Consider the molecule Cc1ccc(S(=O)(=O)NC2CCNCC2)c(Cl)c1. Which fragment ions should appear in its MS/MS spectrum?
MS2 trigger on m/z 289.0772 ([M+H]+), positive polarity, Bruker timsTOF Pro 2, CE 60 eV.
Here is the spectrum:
```
(67.0544 3) "C5H7+"
(82.0650 21) "C5H8N+"
(84.0807 100) "C5H10N+"
(89.0388 10) "C7H5+"
(99.0001 11)
(125.0154 18) "C7H6Cl+"
```
